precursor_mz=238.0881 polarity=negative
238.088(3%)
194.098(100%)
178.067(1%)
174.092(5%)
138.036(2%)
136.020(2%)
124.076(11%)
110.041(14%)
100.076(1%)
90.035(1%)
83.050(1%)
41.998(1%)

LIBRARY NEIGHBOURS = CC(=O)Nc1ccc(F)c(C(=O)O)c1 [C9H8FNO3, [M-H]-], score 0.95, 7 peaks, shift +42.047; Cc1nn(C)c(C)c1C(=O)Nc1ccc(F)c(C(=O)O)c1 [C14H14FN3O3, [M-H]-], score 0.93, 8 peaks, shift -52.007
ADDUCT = [M-H]-
NEUTRAL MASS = 239.0958
FORMULA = C12H14FNO3
FRAGMENTS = 194.098 C11H13FNO-, 174.092 C11H12NO-, 110.041 C6H5FN-
RDBE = 6
GROUPS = carboxylic acid, amide, benzene ring, aryl fluoride
SMILES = CC(C)(C)C(=O)Nc1ccc(F)c(C(=O)O)c1
NAME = 5-(2,2-dimethylpropanamido)-2-fluorobenzoic acid
INSTRUMENT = Orbitrap ID-X, MSn scans merged into one pseudo-MS2
COLLISION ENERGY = merged NCE 15/20/40/60
